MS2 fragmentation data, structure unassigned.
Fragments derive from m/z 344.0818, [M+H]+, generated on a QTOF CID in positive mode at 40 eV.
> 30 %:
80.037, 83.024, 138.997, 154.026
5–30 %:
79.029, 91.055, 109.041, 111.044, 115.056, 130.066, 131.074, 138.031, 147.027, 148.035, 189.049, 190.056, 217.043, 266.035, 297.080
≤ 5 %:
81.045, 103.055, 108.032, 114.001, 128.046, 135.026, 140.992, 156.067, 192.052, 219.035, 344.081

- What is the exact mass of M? 343.0739
- Which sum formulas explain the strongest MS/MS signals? 154.026 C5H4N3O3+, 138.997 C5H3N2OS+, 80.037 C4H4N2+
- What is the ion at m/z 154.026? C5H4N3O3+
- Which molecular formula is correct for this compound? C15H13N5O3S
- How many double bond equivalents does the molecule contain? 12
- What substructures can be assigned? amide, nitro, benzene ring, pyrazole, thiazole
- Deduced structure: c1(NC(=O)c2c([N+](=O)[O-])cnn2C)nc(Cc2ccccc2)cs1
